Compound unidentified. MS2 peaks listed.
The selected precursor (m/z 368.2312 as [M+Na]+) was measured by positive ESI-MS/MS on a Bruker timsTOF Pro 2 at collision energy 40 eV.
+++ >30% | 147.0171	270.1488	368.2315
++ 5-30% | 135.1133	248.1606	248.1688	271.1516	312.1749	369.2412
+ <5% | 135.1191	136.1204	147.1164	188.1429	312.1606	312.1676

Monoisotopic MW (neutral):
345.2416
What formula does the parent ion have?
C20H31N3NaO2+
Main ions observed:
312.1676 C16H23N3NaO2+; 147.0171 C5H4N2NaO2+
Suggest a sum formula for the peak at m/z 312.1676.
C16H23N3NaO2+
What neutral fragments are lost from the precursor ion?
C4H8 (butene) to 312.1676
Assigned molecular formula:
C20H31N3O2
Unsaturation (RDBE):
7
Which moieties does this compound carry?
amide
Deduced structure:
C(CC(=O)N(C)C1C2CC3CC(C2)CC1C3)c1nc(C(C)(C)C)no1
Name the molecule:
N-(adamantan-2-yl)-3-(3-tert-butyl-1,2,4-oxadiazol-5-yl)-N-methylpropanamide
